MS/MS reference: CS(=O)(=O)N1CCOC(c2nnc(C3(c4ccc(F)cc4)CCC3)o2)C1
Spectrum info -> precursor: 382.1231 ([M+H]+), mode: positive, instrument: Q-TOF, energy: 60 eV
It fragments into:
(72.0445 5)
(84.0446 49)
(101.0390 22)
(109.0450 67)
(121.0451 100)
(127.0544 7)
(129.0701 9)
(133.0444 6)
(134.0531 9)
(135.0517 8)
(146.0438 40)
(147.0608 11)
(148.0592 10)
(149.0768 20)
(150.0226 6)
(163.0671 6)
(174.0721 24)
(175.0701 7)
(191.0624 9)
(244.0879 13)
CCS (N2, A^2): 183.8
